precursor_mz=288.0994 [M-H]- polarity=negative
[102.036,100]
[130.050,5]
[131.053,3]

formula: C14H15N3O4
precursor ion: C14H14N3O4-
fragments: 102.036 C7H4N-
groups: carboxylic acid, amide, pyridine, morpholine, pyrazole
smiles: O=C(O)C1COCCN1C(=O)Cc1cnn2ccccc12
instrument: Bruker timsTOF Pro 2
collision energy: 60 eV
ccs: 168.3
